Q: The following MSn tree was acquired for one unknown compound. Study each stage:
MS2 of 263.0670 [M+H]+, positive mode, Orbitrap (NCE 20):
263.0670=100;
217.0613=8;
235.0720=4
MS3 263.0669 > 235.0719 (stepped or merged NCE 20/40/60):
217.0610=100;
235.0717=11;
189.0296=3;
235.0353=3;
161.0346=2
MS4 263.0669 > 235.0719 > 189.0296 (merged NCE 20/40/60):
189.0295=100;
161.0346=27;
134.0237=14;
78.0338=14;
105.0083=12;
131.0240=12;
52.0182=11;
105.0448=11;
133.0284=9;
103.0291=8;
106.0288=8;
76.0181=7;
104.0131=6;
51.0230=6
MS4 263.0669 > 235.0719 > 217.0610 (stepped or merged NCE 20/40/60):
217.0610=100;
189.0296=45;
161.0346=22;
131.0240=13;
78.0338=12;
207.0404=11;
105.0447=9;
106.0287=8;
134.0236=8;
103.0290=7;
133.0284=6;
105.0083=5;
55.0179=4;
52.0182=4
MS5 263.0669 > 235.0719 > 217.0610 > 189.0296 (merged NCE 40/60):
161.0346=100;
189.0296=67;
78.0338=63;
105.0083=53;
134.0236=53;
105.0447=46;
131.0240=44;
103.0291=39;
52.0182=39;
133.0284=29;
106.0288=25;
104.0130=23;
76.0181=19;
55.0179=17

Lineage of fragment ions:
C12H11N2O5+ -(CO)-> C11H11N2O4+ -(C2H6O)-> C9H5N2O3+
C12H11N2O5+ -(CO)-> C11H11N2O4+ -(H2O)-> C11H9N2O3+ -(C2H4)-> C9H5N2O3+
1. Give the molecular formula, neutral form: C12H10N2O5
2. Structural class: Benzodiazines
3. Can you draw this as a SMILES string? CCn1nc(C(=O)O)c(=O)c2cc3c(cc21)OCO3
4. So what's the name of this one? cinoxacin
